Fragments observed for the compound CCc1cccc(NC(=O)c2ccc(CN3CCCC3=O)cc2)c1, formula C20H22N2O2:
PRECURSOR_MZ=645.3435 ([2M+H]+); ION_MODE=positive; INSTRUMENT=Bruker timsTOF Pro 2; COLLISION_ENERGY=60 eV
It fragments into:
Dominant: 119.0498 / 202.0867 / 238.1231 / 323.1754 | Intermediate: 98.0606 / 146.0607 / 176.1066 / 210.1292
Ion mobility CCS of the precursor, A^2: 252.9
